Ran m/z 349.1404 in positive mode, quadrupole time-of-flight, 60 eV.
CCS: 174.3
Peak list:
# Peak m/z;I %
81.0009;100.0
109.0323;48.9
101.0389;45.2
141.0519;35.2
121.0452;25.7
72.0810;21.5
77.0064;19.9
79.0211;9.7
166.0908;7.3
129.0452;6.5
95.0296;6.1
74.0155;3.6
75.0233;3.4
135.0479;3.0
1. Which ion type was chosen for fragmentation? [M+H]+
2. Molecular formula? C15H22F2N2O3S
3. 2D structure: CCS(=O)(=O)CC(C)N(C)C(=O)NCCc1ccc(F)cc1F
